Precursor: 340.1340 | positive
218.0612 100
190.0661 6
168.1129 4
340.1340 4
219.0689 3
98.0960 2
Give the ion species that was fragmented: [M+H]+. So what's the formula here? C20H18FNO3. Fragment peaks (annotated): 219.0689 C12H10FNO2+, 218.0612 C12H9FNO2+, 190.0661 C11H9FNO+. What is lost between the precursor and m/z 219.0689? C8H9O. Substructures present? amide; benzene ring; furan; aryl fluoride. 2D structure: Cc1ccc(OCc2ccc(C(=O)Nc3ccc(F)cc3)o2)cc1C. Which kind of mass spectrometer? Orbitrap ID-X. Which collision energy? NCE 20%.
